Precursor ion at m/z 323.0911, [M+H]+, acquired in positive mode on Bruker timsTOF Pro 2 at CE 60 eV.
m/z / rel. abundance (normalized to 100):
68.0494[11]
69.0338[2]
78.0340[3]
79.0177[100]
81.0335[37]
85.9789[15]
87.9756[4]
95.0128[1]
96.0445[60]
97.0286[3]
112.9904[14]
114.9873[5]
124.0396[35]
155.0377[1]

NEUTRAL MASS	322.0833
PRECURSOR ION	C14H16ClN4O3+
FRAGMENTS	124.0396 C6H6NO2+; 112.9904 C4H2ClN2+; 96.0445 C5H6NO+; 81.0335 C5H5O+; 79.0177 C5H3O+
FORMULA	C14H15ClN4O3
RDBE	9
GROUPS	amide, furan, pyrimidine, aryl chloride
SMILES	CC(C)c1ncc(Cl)c(C(=O)NCc2ccc(C(N)=O)o2)n1
